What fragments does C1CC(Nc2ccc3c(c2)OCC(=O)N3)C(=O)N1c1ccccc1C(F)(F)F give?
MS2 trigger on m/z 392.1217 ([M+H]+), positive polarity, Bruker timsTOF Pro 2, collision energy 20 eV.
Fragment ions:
392.1229 999 C19H17F3N3O3+
191.0821 817
164.0586 502 C8H8N2O2+
174.0532 446 C8H7F3N+
231.0776 206 C12H11N2O3+
332.1036 182 C19H14N3O3+
352.1105 135 C19H15FN3O3+
372.1165 53 C19H16F2N3O3+
374.1120 42 C19H15F3N3O2+
364.1266 31 C18H17F3N3O2+
154.0467 26 C8H6F2N+
203.0461 25 C10H7N2O3+
CCS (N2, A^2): 190.0
